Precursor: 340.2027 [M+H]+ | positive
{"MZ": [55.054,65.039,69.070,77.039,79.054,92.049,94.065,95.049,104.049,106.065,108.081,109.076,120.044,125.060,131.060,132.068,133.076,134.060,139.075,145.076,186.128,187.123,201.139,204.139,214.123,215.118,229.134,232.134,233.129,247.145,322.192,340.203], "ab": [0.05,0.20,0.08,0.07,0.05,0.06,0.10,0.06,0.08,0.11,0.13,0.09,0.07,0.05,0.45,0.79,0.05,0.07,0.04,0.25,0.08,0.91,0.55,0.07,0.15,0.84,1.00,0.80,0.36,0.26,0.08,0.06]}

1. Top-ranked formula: C20H25N3O2
2. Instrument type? Orbitrap ID-X, MSn scans merged into one pseudo-MS2
3. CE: merged NCE 20/30/40/60
